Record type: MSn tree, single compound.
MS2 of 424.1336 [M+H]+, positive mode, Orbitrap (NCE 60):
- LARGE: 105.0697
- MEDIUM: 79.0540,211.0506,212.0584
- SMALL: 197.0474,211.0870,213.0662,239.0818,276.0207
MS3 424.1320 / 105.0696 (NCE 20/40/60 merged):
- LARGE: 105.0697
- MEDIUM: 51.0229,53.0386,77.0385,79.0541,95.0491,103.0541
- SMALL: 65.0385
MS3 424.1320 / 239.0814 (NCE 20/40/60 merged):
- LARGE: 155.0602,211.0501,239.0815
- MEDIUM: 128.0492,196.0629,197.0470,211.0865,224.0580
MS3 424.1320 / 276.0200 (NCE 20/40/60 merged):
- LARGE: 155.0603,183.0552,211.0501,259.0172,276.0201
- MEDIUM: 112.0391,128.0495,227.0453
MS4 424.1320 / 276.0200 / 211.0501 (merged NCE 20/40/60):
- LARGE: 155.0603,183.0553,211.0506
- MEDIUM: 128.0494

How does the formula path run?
C22H22N3O4S+, minus C14H13N3O4S gives C8H9+
C22H22N3O4S+, minus C8H11NO2S gives C14H11N2O2+
C22H22N3O4S+, minus C10H14N gives C12H8N2O4S+, minus HO2S gives C12H7N2O2+
Formula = C22H21N3O4S
Name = 11-ethyl-N-(3-methylbenzyl)-10-oxo-10,11-dihydropyrido[3,2-b][1,4]benzoxazepine-8-sulfonamide
Smiles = CCN1C(=O)c2cc(S(=O)(=O)NCc3cccc(C)c3)ccc2Oc2cccnc21
